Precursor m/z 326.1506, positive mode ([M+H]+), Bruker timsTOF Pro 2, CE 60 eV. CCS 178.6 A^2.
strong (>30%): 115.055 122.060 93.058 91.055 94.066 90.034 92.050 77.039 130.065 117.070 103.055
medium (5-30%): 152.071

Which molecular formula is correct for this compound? C18H19N3O3. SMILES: COCc1cncc(C(=O)N2CCc3c(cccc3C(N)=O)C2)c1.
